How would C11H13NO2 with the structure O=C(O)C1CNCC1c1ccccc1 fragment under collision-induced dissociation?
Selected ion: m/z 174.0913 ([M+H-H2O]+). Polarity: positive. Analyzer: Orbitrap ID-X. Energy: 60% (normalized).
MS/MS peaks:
moz = np.array([91.0538, 115.0538, 117.0695, 127.0537, 128.0616, 129.0695, 145.0644])
intensity = np.array([765, 999, 762, 346, 526, 266, 993])
annotation = ["C7H7+", "C9H7+", "C9H9+", "C10H7+", "C10H8+", "C10H9+", "C10H9O+"]
